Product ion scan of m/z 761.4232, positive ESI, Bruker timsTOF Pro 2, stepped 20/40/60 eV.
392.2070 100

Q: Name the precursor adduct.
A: [2M+Na]+
Q: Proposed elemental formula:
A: C20H27N5O2
